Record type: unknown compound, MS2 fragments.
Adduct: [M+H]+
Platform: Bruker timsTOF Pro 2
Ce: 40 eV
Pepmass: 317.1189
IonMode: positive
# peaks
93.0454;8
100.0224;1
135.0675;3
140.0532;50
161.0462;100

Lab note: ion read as [M+H]+, so M = 317.1189 - 1.0073 = 316.1116 Da.
Taking C14H16N6OS from the 59 candidates at 10 ppm (+3.1 ppm error, RDBE 10).
Which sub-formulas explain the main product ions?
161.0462 C7H5N4O+, loss of C7H12N2S
140.0532 C7H10NS+, loss of C7H7N5O
Substructures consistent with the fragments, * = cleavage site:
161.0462 *C(=O)Nc1nnc2ccccn12
140.0532 *C(C)(C)c1nc(C)cs1
ID: Cc1csc(C(C)(C)NC(=O)Nc2nnc3ccccn23)n1  FORMULA: C14H16N6OS
